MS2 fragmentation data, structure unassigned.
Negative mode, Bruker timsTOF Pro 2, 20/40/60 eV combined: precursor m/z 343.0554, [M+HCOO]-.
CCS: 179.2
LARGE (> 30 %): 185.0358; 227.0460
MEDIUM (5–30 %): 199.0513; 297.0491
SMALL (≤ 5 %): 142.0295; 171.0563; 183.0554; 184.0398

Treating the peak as [M+HCOO]- leaves a neutral of 343.0554 - 44.9982 = 298.0572 Da.
Of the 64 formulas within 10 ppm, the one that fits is C13H9F3N2O3 (+2.2 ppm, RDBE 9).
Sub-formulas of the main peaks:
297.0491 C13H8F3N2O3-, loss of formic acid from the adduct (CH2O2)
227.0460 C12H7N2O3-, loss of C2H3F3O2
199.0513 C11H7N2O2-, loss of C3H3F3O3
185.0358 C10H5N2O2-, loss of C4H5F3O3
183.0554 C11H7N2O-, loss of C3H3F3O4
Final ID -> O=c1c2oc3ccccc3c2ncn1CC(O)C(F)(F)F | C13H9F3N2O3
